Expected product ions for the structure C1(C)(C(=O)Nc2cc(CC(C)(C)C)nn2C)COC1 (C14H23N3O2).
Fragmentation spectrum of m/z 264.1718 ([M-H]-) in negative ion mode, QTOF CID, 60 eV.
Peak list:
95.0378	71	C5H5NO-
104.0510	21
105.0330	9
107.0500	7
108.0567	20	C5H6N3-
121.0273	6
132.0561	54	C7H6N3-
134.0605	8
147.0798	21
162.0670	100	C8H8N3O-
177.0908	45
218.1299	11	C12H16N3O-
